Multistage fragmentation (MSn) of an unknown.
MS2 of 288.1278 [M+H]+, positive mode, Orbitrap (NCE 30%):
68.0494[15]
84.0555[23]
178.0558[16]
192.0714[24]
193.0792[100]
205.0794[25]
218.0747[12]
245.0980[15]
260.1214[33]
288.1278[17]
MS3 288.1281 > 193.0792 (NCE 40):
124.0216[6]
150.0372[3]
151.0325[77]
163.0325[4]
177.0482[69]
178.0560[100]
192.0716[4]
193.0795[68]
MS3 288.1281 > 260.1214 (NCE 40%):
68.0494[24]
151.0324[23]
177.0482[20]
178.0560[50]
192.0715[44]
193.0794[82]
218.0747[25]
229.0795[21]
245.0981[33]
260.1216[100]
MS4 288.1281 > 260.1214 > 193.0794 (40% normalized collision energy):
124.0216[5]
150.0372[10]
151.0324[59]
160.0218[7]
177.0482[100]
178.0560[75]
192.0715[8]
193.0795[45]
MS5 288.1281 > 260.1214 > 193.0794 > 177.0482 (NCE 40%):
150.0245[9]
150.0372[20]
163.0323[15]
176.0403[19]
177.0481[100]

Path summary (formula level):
C14H18N5S+ -(C4H5N3)-> C10H13N2S+
C14H18N5S+ -(N2)-> C14H18N3S+ -(C4H5N)-> C10H13N2S+ -(CH4)-> C9H9N2S+
formula	C14H17N5S
smiles	c1c(NCc2cnnn2C)ccc2nc(C(C)C)sc12
